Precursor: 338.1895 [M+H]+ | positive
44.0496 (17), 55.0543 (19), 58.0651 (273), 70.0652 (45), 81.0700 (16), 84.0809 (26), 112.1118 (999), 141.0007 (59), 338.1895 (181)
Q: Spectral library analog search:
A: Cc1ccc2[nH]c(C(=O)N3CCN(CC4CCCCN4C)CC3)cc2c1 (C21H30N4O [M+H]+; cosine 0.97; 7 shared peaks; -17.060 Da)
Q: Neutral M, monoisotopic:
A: 337.1824
Q: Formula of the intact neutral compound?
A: C17H27N3O2S
Q: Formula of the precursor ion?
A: C17H28N3O2S+
Q: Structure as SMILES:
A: COc1ccsc1C(=O)N1CCN(CC2CCCCN2C)CC1
Q: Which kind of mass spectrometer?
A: Orbitrap ID-X
Q: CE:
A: merged NCE 20/30/60
